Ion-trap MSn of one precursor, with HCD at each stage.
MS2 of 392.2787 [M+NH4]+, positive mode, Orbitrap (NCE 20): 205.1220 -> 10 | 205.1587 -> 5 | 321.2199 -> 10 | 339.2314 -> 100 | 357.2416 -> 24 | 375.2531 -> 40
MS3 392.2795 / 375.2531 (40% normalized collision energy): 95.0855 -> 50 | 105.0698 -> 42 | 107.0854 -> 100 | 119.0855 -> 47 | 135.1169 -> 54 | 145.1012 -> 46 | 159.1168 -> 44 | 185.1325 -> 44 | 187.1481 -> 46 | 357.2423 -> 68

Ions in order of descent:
C23H38NO4+, minus H3N gives C23H35O4+
Empirical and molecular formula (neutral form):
C23H34O4
Elucidated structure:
CC12CCC(O)CC1CCC1C2CCC2(C)C(C3=CC(=O)OC3)CCC12O
Compound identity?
Uzarigenin
Anyone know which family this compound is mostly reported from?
Apocynaceae
